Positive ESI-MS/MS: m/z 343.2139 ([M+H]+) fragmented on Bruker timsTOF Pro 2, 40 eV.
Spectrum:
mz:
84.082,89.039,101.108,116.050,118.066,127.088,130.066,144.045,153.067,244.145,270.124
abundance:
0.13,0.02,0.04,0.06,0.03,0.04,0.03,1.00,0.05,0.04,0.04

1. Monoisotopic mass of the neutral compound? 342.2056
2. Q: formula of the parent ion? C19H27N4O2+
3. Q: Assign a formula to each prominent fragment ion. 153.067 C7H9N2O2+, 144.045 C9H6NO+, 116.050 C8H6N+, 101.108 C5H13N2+, 84.082 C5H10N+
4. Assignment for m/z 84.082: C5H10N+
5. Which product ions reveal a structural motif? 84.082 = tetrahydropyridinium (piperidine type)
6. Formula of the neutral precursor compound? C19H26N4O2
7. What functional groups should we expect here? amide; urea; benzene ring; indole; piperidine
8. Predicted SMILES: CC(C)(C)NC(=O)N1CCC(NC(=O)c2cc3ccccc3[nH]2)CC1
